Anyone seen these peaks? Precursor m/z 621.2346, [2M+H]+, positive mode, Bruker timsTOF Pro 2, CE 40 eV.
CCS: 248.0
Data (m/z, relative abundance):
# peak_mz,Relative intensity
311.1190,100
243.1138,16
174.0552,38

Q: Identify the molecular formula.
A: C15H16F2N2O3
Q: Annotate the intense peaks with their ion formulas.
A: 174.0552 C10H8NO2+
Q: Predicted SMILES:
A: O=C1CCc2cc(C(=O)N3CCC(OC(F)F)C3)ccc2N1
Q: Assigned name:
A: 6-[(3S)-3-(difluoromethoxy)pyrrolidine-1-carbonyl]-1,2,3,4-tetrahydroquinolin-2-one
